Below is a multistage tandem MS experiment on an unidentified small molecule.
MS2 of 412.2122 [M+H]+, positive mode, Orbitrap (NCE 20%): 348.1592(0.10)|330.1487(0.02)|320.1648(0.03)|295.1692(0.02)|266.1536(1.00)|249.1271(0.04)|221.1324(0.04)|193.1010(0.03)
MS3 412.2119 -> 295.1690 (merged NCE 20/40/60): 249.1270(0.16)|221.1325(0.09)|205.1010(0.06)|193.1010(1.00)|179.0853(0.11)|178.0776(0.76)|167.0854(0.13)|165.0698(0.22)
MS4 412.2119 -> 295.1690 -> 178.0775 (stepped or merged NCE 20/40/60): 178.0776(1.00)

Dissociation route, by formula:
C24H30NO5+ -(C4H7NO3)-> C20H23O2+ -(C6H13O2)-> C14H10+
formula: C24H29NO5
class: Biphenyls and derivatives
smiles: CCOC(=O)C(C)CC(Cc1ccc(-c2ccccc2)cc1)NC(=O)CCC(=O)O
name: Sacubitril
